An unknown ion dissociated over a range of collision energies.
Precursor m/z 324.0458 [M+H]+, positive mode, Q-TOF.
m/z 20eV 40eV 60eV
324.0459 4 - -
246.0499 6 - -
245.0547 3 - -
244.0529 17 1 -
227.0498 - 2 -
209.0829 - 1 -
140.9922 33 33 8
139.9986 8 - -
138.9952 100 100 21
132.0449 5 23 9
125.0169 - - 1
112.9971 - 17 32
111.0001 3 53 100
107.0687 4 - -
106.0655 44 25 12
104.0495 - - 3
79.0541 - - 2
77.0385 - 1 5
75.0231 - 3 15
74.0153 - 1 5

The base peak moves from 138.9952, C7H4ClO+, at the lowest energy to 111.0001, C6H4Cl+, at the highest.
Major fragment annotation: 244.0529 C14H11ClNO+; 138.9952 C7H4ClO+; 132.0449 C8H6NO+; 111.0001 C6H4Cl+; 106.0655 C7H8N+; 75.0231 C6H3+. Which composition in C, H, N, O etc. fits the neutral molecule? C15H14ClNO3S. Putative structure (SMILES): c1ccc(NC(=O)c2cccc(Cl)c2)c(CS(C)(=O)=O)c1.
